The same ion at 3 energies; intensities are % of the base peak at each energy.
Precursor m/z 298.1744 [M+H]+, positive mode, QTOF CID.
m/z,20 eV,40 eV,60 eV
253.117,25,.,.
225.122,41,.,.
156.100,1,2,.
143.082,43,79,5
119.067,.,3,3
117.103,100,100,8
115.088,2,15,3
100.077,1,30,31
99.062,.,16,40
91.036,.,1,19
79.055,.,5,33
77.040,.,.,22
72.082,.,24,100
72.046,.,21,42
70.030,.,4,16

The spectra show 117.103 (C5H13N2O+) as the strongest signal at low energy, with 72.082 (C4H10N+) taking its place at high energy.
{"formula": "C12H22F3N3O2", "name": "(2S)-N,N-dimethyl-2-{[(1,1,1-trifluoro-3-methylpentan-2-yl)carbamoyl]amino}propanamide", "smiles": "CCC(C)C(NC(=O)NC(C)C(=O)N(C)C)C(F)(F)F"}
